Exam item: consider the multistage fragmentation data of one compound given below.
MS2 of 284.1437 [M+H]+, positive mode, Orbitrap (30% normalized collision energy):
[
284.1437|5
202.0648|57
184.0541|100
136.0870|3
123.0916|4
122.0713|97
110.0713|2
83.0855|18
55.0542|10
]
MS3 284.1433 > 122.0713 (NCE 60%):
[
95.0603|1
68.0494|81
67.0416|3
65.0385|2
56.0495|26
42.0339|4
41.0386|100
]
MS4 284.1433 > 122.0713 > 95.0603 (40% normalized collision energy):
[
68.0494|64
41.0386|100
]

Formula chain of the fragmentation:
C13H22N3O2S+ -(C7H14O2S)-> C6H8N3+ -(CHN)-> C5H7N2+
Question: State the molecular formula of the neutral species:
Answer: C13H21N3O2S
Question: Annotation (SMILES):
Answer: O=S(=O)(CCn1cc(C2CC2)nn1)C1CCCCC1
